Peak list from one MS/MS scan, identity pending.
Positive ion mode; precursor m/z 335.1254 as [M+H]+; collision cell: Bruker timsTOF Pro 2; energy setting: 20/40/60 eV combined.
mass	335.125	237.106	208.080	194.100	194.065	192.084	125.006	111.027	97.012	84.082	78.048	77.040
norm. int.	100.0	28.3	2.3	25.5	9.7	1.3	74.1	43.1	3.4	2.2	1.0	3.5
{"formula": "C17H22N2OS2", "smiles": "Cc1ccc(C(=O)NC2CCN(CCc3cccs3)CC2)s1"}
